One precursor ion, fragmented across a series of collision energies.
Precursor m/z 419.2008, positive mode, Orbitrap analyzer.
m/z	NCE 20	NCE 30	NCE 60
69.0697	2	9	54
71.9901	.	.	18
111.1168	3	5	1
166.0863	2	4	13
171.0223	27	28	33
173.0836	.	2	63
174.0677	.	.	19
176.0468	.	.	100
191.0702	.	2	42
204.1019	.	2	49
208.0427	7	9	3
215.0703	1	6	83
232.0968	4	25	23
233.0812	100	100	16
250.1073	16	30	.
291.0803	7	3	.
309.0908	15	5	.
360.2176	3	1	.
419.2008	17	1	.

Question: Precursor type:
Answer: [M+H]+
Question: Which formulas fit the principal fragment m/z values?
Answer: 250.1073 C13H16NO4+; 233.0812 C13H13O4+; 232.0968 C13H14NO3+; 215.0703 C13H11O3+; 204.1019 C12H14NO2+; 174.0677 C11H10O2+; 173.0836 C11H11NO+; 171.0223 C6H7N2O2S+
Question: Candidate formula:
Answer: C22H30N2O4S
Question: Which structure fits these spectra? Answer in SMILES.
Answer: COc1ccc(OC)c(C2NC(=S)NC(C)=C2C(=O)OC2CCC(C)C(C)C2)c1
